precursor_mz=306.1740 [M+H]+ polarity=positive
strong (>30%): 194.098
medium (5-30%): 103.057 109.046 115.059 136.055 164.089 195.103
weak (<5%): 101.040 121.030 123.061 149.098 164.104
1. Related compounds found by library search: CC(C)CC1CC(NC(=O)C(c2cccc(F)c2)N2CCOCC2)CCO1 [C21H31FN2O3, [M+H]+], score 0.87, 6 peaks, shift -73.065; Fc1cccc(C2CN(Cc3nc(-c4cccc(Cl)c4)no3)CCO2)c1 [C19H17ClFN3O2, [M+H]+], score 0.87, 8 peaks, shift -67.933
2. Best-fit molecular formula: C15H20FN5O
3. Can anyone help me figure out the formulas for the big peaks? 194.098 C11H13FNO+, 149.098 C10H13O+, 136.055 C8H7FN+, 121.030 C7H4FN+, 109.046 C7H6F+
4. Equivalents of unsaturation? 8
5. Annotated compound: 2-(4-fluorophenyl)-4-[(1-propyl-1H-1,2,3,4-tetrazol-5-yl)methyl]morpholine
6. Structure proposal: c1cc(F)ccc1C1CN(Cc2nnnn2CCC)CCO1
7. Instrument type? Bruker timsTOF Pro 2
8. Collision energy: 20/40/60 eV combined
9. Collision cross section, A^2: 176.7
